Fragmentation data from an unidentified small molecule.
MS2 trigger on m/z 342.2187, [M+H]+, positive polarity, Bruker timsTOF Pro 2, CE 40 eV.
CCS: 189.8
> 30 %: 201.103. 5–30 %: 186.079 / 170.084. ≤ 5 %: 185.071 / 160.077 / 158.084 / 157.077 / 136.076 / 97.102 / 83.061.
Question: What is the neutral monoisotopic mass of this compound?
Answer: 341.2103
Question: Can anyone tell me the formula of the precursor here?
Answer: C20H28N3O2+
Question: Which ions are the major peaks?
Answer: 201.103 C12H13N2O+, 186.079 C11H10N2O+, 170.084 C11H10N2+, 158.084 C10H10N2+
Question: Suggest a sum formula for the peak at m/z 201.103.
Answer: C12H13N2O+
Question: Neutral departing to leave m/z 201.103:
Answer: C8H15NO
Question: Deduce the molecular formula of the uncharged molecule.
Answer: C20H27N3O2
Question: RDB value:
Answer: 9
Question: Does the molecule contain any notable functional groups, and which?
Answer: amide; methoxy; benzene ring; imidazole
Question: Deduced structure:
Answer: COc1ccc(C(NC(=O)C2CCCCCC2)c2nccn2C)cc1
